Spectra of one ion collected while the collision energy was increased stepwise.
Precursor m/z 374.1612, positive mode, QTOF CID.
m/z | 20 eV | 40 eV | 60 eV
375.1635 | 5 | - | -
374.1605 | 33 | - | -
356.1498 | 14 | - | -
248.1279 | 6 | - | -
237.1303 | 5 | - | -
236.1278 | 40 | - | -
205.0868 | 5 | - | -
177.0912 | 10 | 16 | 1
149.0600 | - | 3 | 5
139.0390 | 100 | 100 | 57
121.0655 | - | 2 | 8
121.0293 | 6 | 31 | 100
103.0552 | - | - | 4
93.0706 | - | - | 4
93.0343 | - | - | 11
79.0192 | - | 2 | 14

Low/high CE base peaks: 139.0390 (C7H7O3+) / 121.0293 (C7H5O2+).
Precursor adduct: [M+H]+. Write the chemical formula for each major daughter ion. 356.1498 C20H22NO5+; 236.1278 C13H18NO3+; 177.0912 C11H13O2+; 139.0390 C7H7O3+; 121.0293 C7H5O2+; 93.0343 C6H5O+; 79.0192 C5H3O+. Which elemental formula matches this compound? C20H23NO6. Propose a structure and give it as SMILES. CCOc1ccc2c(c1)CC(C(=O)N(C)Cc1cc(C(=O)O)c(C)o1)CO2.
